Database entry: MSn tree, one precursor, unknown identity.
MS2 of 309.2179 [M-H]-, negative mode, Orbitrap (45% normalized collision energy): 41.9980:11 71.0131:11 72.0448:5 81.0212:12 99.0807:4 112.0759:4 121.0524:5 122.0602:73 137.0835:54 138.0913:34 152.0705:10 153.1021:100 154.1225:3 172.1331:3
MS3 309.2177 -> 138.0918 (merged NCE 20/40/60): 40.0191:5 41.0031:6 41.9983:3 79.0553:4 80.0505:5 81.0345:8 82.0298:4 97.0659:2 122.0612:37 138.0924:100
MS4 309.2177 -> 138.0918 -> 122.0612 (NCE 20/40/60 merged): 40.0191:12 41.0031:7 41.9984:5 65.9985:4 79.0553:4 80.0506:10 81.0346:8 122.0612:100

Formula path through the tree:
C17H29N2O3- -(C9H17NO2)-> C8H12NO- -(CH4)-> C7H8NO-
Formula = C17H30N2O3
Smiles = CCCCCC(O)CCC(=O)NNC1=CC(=O)CC(C)(C)C1
Name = N'-(5,5-dimethyl-3-oxocyclohex-1-en-1-yl)-4-hydroxynonanehydrazide
